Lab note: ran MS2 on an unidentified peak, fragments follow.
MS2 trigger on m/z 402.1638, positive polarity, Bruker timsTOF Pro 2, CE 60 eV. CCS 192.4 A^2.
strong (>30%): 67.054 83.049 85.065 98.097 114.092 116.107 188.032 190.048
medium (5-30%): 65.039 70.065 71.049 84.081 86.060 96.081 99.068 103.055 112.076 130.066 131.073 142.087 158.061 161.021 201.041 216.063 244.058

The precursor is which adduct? [M+H]+. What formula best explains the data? C18H22F3N3O4. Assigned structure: CN(C(=O)NC1CCN(c2cccc(OC(F)(F)F)c2)C1=O)C1CCCOC1.
